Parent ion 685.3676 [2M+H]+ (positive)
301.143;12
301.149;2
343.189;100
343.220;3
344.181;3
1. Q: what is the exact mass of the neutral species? 342.1804
2. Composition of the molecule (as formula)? C17H22N6O2
3. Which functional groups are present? amide; pyridine; piperidine
4. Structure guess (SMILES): C(C)(C)n1cnnc1C1CCCN(C(=O)c2ccc(C(N)=O)nc2)C1
5. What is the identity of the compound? 5-{3-[4-(propan-2-yl)-4H-1,2,4-triazol-3-yl]piperidine-1-carbonyl}pyridine-2-carboxamide
6. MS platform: Bruker timsTOF Pro 2
7. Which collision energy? 40 eV
8. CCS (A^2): 250.5
